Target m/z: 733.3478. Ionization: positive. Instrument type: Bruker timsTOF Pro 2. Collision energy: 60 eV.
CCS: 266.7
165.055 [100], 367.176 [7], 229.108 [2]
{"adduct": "[2M+H]+", "formula": "C20H22N4O3", "fragments": "367.176 C20H23N4O3+, 165.055 C9H9O3+", "groups": "amide; methoxy; benzene ring; pyridine; piperidine", "smiles": "C1(c2nnc3ccccn23)CCN(C(=O)c2ccc(OC)c(OC)c2)CC1", "name": "1-(3,4-dimethoxybenzoyl)-4-{[1,2,4]triazolo[4,3-a]pyridin-3-yl}piperidine"}
